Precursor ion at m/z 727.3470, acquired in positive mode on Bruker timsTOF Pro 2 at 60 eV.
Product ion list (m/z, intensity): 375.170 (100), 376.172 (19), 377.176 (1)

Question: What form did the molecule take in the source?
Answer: [2M+Na]+
Question: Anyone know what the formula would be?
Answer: C21H24N2O3
